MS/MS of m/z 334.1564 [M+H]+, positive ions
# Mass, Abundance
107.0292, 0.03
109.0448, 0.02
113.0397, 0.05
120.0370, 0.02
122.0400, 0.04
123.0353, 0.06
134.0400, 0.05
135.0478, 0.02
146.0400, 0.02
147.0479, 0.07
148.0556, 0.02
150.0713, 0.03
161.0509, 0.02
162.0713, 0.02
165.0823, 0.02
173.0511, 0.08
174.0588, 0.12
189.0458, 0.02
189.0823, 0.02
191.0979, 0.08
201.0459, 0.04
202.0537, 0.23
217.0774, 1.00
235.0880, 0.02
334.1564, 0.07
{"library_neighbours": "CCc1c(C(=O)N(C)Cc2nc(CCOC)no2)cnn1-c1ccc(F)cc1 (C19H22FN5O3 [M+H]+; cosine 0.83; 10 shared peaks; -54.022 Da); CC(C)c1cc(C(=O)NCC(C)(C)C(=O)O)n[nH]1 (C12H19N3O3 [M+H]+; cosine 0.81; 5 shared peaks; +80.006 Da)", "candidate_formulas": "C17H20FN3O3 (+0.8 ppm), C13H19N9S (+2.1 ppm), C9H24FN5O5S (+2.7 ppm), C11H21FN7O2P (+3.9 ppm); 24 CHNOPSFCl formulas within 5 ppm", "formula": "C17H20FN3O3", "smiles": "CCc1c(C(=O)NCC(C)CC(=O)O)cnn1-c1ccc(F)cc1", "instrument": "Orbitrap ID-X, MSn scans merged into one pseudo-MS2", "collision_energy": "stepped or merged NCE 20/30/40/60"}
